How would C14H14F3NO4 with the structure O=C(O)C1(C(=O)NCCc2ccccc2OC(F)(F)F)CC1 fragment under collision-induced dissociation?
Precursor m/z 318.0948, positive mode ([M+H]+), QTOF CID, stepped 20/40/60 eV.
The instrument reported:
+++ (>30%): 103.0545 / 189.0524 / 300.0846. ++ (5-30%): 69.0337 / 77.0388 / 95.0128 / 97.0286 / 113.0235 / 123.0605 / 232.0576 / 318.0955. + (<5%): 149.0396.
Collision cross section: 162.5
